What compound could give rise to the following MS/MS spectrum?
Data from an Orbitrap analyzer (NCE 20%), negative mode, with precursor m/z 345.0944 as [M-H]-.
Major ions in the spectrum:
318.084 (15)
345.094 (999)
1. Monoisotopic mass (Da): 346.1019
2. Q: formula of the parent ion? C17H18ClN4S-
3. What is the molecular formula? C17H19ClN4S
4. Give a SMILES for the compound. CC1CCC2(CC1)C(Nc1cccc(Cl)c1)=NC(=S)N2CC#N
